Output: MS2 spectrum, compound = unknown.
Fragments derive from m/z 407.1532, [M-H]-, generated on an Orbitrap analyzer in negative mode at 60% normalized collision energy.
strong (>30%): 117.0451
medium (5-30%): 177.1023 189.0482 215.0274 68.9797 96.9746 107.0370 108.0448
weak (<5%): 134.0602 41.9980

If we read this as [M-H]-, the neutral should be 407.1532 + 1.0073 = 408.1605 Da.
Filtering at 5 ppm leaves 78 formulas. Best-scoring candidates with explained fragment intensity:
C15H21FN10OS +0.1 ppm, 100%
C17H24F4N4OS -0.5 ppm, 95%
C22H24N4O2S -3.7 ppm, 100%
Result: C22H24N4O2S (-3.7 ppm, RDBE 13). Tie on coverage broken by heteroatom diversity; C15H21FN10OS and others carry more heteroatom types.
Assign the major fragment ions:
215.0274 C11H7N2OS-, loss of C11H16N2O
189.0482 C10H9N2S-, loss of C12H14N2O2
177.1023 C10H13N2O-, loss of C12H10N2OS
134.0602 C8H8NO-, loss of C14H15N3OS
108.0448 C6H6NO-, loss of C16H17N3OS
68.9797 C3HS-, loss of C19H22N4O2
Each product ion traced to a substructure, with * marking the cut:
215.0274 *C(=O)Cc1csc(Nc2ccccc2)n1
189.0482 *Cc1csc(Nc2ccccc2)n1
177.1023 *Oc1ccccc1N1CCN(*)CC1
Conclusion: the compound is COc1ccccc1N1CCN(C(=O)Cc2csc(Nc3ccccc3)n2)CC1, formula C22H24N4O2S.
